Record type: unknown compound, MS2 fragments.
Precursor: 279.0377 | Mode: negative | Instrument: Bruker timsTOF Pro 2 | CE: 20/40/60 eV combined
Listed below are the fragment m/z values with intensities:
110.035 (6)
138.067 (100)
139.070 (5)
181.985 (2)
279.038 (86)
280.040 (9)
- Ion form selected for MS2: [M-H]-
- Assigned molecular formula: C11H12N4OS2
- Inferred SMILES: O=C(Nc1nc(-c2cccs2)ns1)C1CCCN1
